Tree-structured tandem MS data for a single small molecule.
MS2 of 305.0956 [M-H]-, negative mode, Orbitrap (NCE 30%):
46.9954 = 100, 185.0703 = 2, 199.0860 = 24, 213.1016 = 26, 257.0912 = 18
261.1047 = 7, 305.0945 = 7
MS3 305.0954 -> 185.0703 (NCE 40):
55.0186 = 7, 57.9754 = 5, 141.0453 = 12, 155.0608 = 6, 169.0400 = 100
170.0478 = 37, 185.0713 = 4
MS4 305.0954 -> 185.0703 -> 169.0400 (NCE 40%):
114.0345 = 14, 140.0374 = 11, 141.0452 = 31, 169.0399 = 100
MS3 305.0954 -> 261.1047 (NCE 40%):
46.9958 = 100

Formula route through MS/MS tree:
C15H17N2O3S- -(CO2)-> C14H17N2OS-
- Best-fit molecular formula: C15H18N2O3S
- Any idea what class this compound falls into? Organic acids and derivatives / Carboxylic acids and derivatives
- What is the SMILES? CSCCC(NC(=O)c1ccc2ccn(C)c2c1)C(=O)O
- What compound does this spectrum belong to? EiM08-36790
